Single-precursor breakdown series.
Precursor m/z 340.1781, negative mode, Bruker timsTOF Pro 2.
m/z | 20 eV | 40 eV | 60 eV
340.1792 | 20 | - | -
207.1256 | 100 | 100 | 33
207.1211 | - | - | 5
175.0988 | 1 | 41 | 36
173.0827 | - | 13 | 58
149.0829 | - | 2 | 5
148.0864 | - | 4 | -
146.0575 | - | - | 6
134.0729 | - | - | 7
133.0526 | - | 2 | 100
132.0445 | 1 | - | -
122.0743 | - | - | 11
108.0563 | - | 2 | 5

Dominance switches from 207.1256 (C10H15N4O-) to 133.0526 (C6H5N4-) across the collision energy range.
{"adduct": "[M-H]-", "formula": "C18H23N5O2", "smiles": "COC1CC(c2nc(C3CC3)n[nH]2)N(C(=O)Cc2ccc(C)nc2)C1"}
